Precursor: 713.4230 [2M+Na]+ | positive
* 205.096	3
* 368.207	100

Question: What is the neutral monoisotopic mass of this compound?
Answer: 345.2165
Question: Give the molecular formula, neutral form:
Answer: C18H27N5O2
Question: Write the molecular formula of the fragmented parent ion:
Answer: C36H54N10NaO4+
Question: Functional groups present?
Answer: lactam, nitrile, urea
Question: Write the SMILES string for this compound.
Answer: O=C1CCCCCN1CCNC(=O)Nc1cc(C#N)cn1C(C)(C)C
Question: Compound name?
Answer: 3-(1-tert-butyl-4-cyano-1H-pyrrol-2-yl)-1-[2-(2-oxoazepan-1-yl)ethyl]urea
Question: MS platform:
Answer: Bruker timsTOF Pro 2
Question: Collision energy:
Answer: 40 eV
Question: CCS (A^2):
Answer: 265.9
